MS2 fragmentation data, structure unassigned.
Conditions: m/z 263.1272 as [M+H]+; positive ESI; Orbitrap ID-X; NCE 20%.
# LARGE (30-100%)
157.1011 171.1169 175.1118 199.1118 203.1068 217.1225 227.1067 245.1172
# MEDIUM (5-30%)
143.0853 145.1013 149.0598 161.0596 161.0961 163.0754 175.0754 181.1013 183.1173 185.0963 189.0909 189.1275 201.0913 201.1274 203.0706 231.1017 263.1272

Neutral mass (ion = [M+H]+): 263.1272 - 1.0073 = 262.1199 Da.
Considering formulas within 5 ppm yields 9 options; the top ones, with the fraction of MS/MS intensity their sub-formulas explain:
C10H19ClN4O2 +1.0 ppm, 44%
C9H19N4O3P +1.7 ppm, 45%
C15H18O4 -2.2 ppm, 91%
C8H15FN6O3 +3.7 ppm, 47%
C8H18N6O2S -4.9 ppm, 39%
m/z 245.1172 fits C15H18O4 (as C15H17O3+) and rules out C8H15FN6O3.
Going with C15H18O4 here - most fragments fit it, -2.2 ppm off, RDBE 7.
Annotated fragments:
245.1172 C15H17O3+, loss of water (H2O)
227.1067 C15H15O2+, loss of two waters (H4O2)
217.1225 C14H17O2+, loss of formic acid (or H2O + CO) (CH2O2)
203.1068 C13H15O2+, loss of C2H4O2
199.1118 C14H15O+, loss of CH4O3
175.1118 C12H15O+, loss of C3H4O3
157.1011 C12H13+, loss of C3H6O4
Which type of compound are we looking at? Lipids and lipid-like molecules > Prenol lipids > Terpene lactones
Natural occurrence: Ambrosia tenuifolia, Ambrosia psilostachya, Ambrosia confertiflora and others
So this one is Psilostachyin B, C15H18O4, with SMILES C=C1C(=O)OC2C1CCC(C)=C1CCC(=O)OC12C.
